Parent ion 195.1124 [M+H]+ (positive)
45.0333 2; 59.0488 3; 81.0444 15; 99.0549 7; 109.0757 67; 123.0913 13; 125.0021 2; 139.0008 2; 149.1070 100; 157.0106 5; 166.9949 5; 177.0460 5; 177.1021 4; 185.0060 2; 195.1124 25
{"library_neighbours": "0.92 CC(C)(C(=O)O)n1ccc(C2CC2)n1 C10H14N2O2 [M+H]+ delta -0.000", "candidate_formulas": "C10H14N2O2 (-2.1 ppm), C5H15ClN6 (+2.3 ppm)", "formula": "C10H14N2O2", "neutral_losses": "CH2O2 (formic acid (or H2O + CO)) to 149.1070", "rdbe": "5", "smiles": "O=C(O)c1cc(C2CCCCC2)[nH]n1", "name": "3-cyclohexyl-1H-pyrazole-5-carboxylic acid", "instrument": "Orbitrap ID-X", "collision_energy": "NCE 30%"}
